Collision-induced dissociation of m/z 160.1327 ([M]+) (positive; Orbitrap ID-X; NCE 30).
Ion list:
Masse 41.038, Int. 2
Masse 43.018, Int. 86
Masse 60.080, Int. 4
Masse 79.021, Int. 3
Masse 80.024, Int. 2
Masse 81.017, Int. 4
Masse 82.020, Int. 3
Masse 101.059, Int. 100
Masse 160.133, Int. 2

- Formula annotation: C8H18NO2+
- Proposed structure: CC(=O)OC(C)C[N+](C)(C)C
- Compound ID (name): CAS-62-51-1
